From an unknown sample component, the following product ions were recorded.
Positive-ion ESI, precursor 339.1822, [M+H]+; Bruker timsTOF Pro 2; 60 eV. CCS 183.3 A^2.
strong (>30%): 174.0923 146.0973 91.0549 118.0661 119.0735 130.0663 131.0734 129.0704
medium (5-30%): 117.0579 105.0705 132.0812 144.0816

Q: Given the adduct [M+H]+, what is the neutral mass? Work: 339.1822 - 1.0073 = 338.1749 Da.
A 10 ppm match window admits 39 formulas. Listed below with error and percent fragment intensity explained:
C16H23FN4O3 -1.5 ppm, 100%
C19H22N4O2 +1.9 ppm, 100%
C14H23ClN8 +4.4 ppm, 100%
Fragments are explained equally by C19H22N4O2 and C14H23ClN8; identified formula C19H22N4O2 (+1.9 ppm, RDBE 11).
Key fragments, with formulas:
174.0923 C11H12NO+, loss of C8H11N3O
146.0973 C10H12N+, loss of C9H11N3O2
119.0735 C8H9N+, loss of C11H14N3O2
118.0661 C8H8N+, loss of C11H15N3O2
91.0549 C7H7+, loss of C12H16N4O2; benzyl/tropylium
So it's CCNC(=O)c1ccc(NCc2cccc(N3CCCC3=O)c2)nc1, which fits C19H22N4O2.
